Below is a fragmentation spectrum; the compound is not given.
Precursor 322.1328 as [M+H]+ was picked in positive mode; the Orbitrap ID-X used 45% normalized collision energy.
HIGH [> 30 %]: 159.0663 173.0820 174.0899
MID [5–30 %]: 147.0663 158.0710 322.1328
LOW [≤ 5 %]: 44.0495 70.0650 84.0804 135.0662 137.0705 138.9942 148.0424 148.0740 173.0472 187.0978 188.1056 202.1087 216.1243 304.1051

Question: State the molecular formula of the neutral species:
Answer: C14H19N5O2S
Question: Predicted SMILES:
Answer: CN(CC1CN(c2ncnc3[nH]ccc23)C1)S(=O)(=O)C1CC1
